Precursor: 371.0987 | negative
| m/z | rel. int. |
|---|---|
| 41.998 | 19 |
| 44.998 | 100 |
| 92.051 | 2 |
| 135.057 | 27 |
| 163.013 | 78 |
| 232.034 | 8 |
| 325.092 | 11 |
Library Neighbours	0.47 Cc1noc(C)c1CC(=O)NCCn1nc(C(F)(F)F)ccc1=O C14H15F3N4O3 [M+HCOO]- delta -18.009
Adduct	[M+HCOO]-
Neutral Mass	326.0991
Formula	C14H13F3N4O2
Precursor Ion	C15H14F3N4O4-
Fragments	325.092 C14H12F3N4O2-, 232.034 C8H5F3N3O2-, 163.013 C5H2F3N2O-, 135.057 C7H7N2O-, 41.998 CNO-
Rdbe	9
Smiles	O=C(NCCn1nc(C(F)(F)F)ccc1=O)Nc1ccccc1
Instrument	Orbitrap ID-X
Collision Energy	NCE 20
